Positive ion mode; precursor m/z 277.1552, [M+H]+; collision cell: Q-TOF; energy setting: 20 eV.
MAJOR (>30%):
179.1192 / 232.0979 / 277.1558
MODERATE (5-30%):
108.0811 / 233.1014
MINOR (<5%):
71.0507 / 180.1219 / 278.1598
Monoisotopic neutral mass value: 276.1474
So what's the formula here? C15H20N2O3
Which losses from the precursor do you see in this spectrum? C2H7N (dimethylamine or ethylamine) to 232.0979
SMILES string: CCNC(=O)c1ccc(C)c(NC(=O)C2CCCO2)c1
